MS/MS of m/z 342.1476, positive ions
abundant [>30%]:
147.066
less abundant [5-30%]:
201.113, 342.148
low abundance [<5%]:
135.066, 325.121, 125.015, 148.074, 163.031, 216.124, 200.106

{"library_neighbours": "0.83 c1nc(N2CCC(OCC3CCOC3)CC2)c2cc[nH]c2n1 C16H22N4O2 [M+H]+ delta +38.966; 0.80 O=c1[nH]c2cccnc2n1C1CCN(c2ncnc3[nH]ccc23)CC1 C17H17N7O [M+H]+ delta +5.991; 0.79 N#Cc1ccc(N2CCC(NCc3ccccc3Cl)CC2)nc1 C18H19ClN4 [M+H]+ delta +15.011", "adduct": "[M+H]+", "neutral_mass": "341.1407", "formula": "C18H20ClN5", "fragments": "201.113 C11H13N4+, 147.066 C7H7N4+, 135.066 C6H7N4+", "smiles": "NC1(Cc2ccc(Cl)cc2)CCN(c2ncnc3[nH]ccc23)CC1", "instrument": "Orbitrap ID-X", "collision_energy": "NCE 45%"}
